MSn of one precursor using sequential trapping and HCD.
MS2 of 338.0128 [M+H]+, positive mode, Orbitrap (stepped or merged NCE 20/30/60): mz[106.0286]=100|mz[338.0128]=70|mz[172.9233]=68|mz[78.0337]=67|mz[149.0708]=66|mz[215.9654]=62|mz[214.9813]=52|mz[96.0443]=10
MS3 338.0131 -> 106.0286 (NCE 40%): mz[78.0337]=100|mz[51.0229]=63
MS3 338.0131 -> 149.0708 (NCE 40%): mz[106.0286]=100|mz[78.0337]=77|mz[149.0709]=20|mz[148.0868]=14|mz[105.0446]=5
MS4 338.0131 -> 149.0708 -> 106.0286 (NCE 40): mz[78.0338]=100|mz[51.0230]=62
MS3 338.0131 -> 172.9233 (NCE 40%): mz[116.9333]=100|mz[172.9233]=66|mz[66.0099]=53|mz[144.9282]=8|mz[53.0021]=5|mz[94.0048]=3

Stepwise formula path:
C13H13BrN3O3+ -(C7H9BrN2O2)-> C6H4NO+
C13H13BrN3O3+ -(C5H4BrNO2)-> C8H9N2O+ -(C2H5N)-> C6H4NO+
C13H13BrN3O3+ -(C8H11N3O)-> C5H2BrO2+
- From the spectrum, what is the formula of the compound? C13H12BrN3O3
- Translate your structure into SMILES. C(CNC(=O)c1cccnc1)NC(=O)c1ccc(Br)o1
- Identify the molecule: N-(2-{[(5-bromofuran-2-yl)carbonyl]amino}ethyl)pyridine-3-carboxamide
